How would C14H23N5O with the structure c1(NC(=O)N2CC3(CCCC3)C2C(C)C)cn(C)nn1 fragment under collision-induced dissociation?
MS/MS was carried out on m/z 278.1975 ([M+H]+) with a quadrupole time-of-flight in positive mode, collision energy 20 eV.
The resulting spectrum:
278.198, 100 | 125.047, 58 | 142.073, 54 | 154.073, 43 | 154.160, 34 | 180.139, 13 | 137.134, 8 | 81.070, 7 | 95.086, 5 | 222.136, 3
